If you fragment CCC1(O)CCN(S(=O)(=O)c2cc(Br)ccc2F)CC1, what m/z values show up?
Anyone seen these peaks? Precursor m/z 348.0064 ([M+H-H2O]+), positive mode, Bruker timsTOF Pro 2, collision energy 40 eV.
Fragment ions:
82.0654	103
172.9398	999
188.9051	127
188.9345	113
189.9410	96
200.9468	530
236.9022	471
279.9471	51
Ion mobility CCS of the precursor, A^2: 162.3
